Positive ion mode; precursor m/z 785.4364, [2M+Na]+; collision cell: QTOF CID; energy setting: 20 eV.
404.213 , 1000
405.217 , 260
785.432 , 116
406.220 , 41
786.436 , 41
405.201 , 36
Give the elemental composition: C20H29F2N3O2.
